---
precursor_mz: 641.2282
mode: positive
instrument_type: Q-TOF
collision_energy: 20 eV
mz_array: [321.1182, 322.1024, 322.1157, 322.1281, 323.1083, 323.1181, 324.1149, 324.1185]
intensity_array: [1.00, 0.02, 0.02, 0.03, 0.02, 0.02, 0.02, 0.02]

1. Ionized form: [2M+H]+
2. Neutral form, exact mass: 320.1107
3. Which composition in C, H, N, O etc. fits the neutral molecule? C15H17FN4OS
4. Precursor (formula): C30H35F2N8O2S2+
5. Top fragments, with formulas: 321.1182 C15H18FN4OS+
